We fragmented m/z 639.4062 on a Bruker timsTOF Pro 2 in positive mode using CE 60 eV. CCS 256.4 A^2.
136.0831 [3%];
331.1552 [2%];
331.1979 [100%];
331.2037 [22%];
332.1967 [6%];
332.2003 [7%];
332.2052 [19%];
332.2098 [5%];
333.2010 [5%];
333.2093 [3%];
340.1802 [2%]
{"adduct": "[2M+Na]+", "formula": "C17H28N2O3", "rdbe": "5"}
